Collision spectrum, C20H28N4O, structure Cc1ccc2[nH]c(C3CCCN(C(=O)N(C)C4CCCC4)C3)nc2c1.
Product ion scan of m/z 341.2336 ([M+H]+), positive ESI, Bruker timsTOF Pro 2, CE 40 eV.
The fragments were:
MZ: 242.129 126.092 199.124 213.103 186.116 185.108 145.077
Abundance: 1.000 0.059 0.056 0.046 0.046 0.025 0.024
assignment: [C14H16N3O+] [C7H12NO+] [C13H15N2+] [C13H13N2O+] [C12H14N2+] [C12H13N2+] [C9H9N2+]
